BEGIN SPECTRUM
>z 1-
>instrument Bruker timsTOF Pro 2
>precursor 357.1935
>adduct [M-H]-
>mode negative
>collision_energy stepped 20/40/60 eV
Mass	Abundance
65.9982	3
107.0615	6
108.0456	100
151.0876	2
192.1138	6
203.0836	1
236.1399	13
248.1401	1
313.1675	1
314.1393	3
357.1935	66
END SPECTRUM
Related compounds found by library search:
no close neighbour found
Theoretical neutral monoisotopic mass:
358.2005
Top-ranked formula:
C19H26N4O3
What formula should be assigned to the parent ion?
C19H25N4O3-
Substructure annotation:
amide; pyrazole
Which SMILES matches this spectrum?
c1c(CN(C(=O)c2n[nH]c3c2CC(C)OC3C)C(C)C)noc1C1CC1
